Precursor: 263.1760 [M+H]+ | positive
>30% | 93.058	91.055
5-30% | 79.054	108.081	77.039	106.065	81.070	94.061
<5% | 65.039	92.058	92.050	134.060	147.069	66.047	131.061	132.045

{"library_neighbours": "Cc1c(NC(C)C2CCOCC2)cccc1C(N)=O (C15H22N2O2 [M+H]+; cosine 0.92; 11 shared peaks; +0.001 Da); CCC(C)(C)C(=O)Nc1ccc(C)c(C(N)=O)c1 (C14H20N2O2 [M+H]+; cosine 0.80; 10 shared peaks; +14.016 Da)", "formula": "C15H22N2O2", "fragments": "108.081 C7H10N+, 91.055 C7H7+, 79.054 C6H7+", "diagnostic_ions": "77.039 = phenyl", "smiles": "CNC(=O)c1cccc(NC(=O)CCC(C)C)c1C", "instrument": "Bruker timsTOF Pro 2", "collision_energy": "60 eV", "ccs": "171.4"}
